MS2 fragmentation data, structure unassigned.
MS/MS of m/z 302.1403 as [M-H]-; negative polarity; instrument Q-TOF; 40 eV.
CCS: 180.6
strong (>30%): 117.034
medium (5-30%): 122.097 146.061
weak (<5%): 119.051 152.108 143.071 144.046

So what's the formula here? C17H21NO4. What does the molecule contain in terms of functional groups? carboxylic acid; secondary amine; benzene ring; furan. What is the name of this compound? 3-{[(1-benzofuran-2-yl)methyl]amino}-2-(oxan-4-yl)propanoic acid. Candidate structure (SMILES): O=C(O)C(CNCc1cc2ccccc2o1)C1CCOCC1.
